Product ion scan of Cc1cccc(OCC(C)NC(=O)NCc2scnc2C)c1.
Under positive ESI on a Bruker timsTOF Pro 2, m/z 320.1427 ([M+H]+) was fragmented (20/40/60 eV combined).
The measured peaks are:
100.0218 36 C4H6NS+
101.0712 17 C4H9N2O+
112.0219 59 C5H6NS+
113.0295 40 C5H7NS+
155.0280 100 C6H7N2OS+
166.1233 60 C10H16NO+
212.0858 30 C9H14N3OS+
320.1430 31 C16H22N3O2S+
CCS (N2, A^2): 171.2
